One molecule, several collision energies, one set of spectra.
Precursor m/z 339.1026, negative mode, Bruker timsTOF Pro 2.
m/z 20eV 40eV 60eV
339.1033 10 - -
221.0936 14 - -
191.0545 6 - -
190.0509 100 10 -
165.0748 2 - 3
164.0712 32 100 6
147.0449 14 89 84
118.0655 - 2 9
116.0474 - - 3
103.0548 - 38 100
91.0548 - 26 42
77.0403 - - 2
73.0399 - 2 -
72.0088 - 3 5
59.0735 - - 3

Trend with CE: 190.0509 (C10H8NO3-) dominant early, 103.0548 (C8H7-) dominant late.
Q: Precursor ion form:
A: [M-H]-
Q: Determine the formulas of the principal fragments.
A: 221.0936 C11H13N2O3-; 190.0509 C10H8NO3-; 164.0712 C9H10NO2-; 147.0449 C9H7O2-; 103.0548 C8H7-; 91.0548 C7H7-
Q: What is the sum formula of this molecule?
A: C15H20N2O5S
Q: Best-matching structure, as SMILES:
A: CN(C(=O)NC(Cc1ccccc1)C(=O)O)C1CCS(=O)(=O)C1
